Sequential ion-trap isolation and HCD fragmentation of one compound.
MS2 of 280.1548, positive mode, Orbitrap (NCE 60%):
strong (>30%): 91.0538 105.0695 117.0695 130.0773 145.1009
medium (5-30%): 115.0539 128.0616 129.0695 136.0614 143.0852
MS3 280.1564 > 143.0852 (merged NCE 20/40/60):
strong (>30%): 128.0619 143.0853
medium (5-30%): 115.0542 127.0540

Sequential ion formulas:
C16H18N5+ -(C5H7N5)-> C11H11+
adduct: [M+H]+
formula: C16H17N5
smiles: [nH]1ncc2c(NCC3CCCc4ccccc43)ncnc12
